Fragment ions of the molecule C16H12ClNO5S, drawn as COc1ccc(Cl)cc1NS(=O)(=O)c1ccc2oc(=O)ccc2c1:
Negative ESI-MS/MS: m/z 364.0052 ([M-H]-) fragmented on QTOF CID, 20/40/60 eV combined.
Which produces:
MAJOR: 145.030	284.013	364.006
MODERATE: 208.992	348.983
